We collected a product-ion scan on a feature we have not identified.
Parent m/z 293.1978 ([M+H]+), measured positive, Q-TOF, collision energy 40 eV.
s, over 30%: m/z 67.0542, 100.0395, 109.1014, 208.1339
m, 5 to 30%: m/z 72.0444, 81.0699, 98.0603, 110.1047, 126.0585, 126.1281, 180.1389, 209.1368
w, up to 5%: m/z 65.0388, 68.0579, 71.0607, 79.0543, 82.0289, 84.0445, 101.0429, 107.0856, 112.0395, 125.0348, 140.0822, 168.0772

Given [M+H]+, one obtains M = 293.1978 - 1.0073 = 292.1905 Da.
10 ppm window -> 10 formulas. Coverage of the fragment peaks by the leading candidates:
C8H24N10S -0.3 ppm, 65%
C12H25FN4O3 -1.9 ppm, 60%
C15H24N4O2 +2.0 ppm, 89%
C12H28N4O2S -9.5 ppm, 63%
Assigning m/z 125.0348 as C5H5N2O2+ works for C15H24N4O2; the same peak has no subformula in C8H24N10S.
In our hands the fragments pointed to C15H24N4O2: +2.0 ppm, RDBE 6.
Candidate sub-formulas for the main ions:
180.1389 C11H18NO+, loss of C4H7N3O
109.1014 C8H13+, loss of C7H12N4O2
98.0603 C5H8NO+, loss of C10H17N3O
81.0699 C6H9+, loss of C9H16N4O2
67.0542 C5H7+, loss of C10H18N4O2
Likely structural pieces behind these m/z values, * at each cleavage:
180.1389 *CCC(=O)N1CC2(CCC2)CC1C
109.1014 *CC1(CC(*)C)CCC1
81.0699 *CC1(C*)CCC1
Assigned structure CC1CC2(CCC2)CN1C(=O)CCc1nc(N(C)C)no1; molecular formula C15H24N4O2.
